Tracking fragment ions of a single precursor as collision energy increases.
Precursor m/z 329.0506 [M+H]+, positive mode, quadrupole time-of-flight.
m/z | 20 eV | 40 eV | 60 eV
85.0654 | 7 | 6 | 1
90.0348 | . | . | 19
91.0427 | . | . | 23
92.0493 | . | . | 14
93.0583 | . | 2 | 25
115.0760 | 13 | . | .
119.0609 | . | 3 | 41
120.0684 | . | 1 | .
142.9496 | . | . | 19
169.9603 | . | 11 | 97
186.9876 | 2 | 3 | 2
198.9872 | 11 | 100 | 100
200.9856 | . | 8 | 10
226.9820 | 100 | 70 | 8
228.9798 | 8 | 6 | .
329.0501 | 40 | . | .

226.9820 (C8H8BrN2O+) rules the low-energy spectrum, and 198.9872 (C7H8BrN2+) rules the high-energy one.
Fragment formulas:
226.9820 C8H8BrN2O+; 198.9872 C7H8BrN2+; 169.9603 C6H5BrN+; 119.0609 C7H7N2+; 115.0760 C6H11O2+; 93.0583 C6H7N+; 92.0493 C6H6N+; 91.0427 C6H5N+
Candidate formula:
C13H17BrN2O3
Molecular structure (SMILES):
Cc1ccnc(NC(=O)COCC2CCCO2)c1Br
